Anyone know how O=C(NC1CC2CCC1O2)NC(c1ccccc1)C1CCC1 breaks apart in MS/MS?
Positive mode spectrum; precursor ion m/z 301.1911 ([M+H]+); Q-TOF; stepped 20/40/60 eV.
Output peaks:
-----
- m/z = 301.1921; intensity = 20; assignment = C18H25N2O2+
- m/z = 145.1022; intensity = 10; assignment = C11H13+
- m/z = 114.0922; intensity = 100; assignment = C6H12NO+
- m/z = 97.0654; intensity = 12; assignment = C6H9O+
- m/z = 96.0815; intensity = 5; assignment = C6H10N+
- m/z = 91.0550; intensity = 64; assignment = C7H7+
- m/z = 79.0550; intensity = 10; assignment = C6H7+
- m/z = 77.0397; intensity = 4; assignment = C6H5+
-----
CCS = 171.6
